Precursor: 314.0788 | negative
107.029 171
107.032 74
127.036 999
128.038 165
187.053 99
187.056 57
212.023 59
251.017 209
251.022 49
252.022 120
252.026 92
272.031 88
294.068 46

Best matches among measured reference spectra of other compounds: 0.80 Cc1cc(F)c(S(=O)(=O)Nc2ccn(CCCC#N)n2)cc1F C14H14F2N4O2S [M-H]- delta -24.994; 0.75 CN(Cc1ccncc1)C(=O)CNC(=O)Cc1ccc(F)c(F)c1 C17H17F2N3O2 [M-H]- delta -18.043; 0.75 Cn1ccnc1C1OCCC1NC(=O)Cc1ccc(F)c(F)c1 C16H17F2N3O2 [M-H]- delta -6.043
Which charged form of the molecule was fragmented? [M-H]-
Monoisotopic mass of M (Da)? 315.0853
Formula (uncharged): C13H15F2N3O2S
Inferred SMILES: Cc1cc(S(=O)(=O)Nc2ccn(C(C)C)n2)c(F)cc1F
MS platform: Bruker timsTOF Pro 2
Collision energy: 40 eV
CCS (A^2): 169.7
